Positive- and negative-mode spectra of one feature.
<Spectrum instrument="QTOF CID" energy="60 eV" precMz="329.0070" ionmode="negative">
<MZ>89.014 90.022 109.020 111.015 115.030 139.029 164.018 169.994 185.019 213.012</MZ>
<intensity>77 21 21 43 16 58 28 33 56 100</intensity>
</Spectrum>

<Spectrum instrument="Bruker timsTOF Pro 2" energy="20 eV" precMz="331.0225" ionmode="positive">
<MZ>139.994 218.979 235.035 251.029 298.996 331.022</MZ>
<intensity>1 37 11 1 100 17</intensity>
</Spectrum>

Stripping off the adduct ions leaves 330.0143 from 329.0070 as [M-H]-; 330.0152 from 331.0225 as [M+H]+.
From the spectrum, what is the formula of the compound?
C12H11FN2O4S2
Fragment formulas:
from the [M-H]- precursor, 109.020 C5H2FN2-, 90.022 C5H2N2-, 89.014 C5HN2-
Molecular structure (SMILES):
c1(S(=O)(=O)Nc2ncccc2F)c(C)csc1C(=O)OC
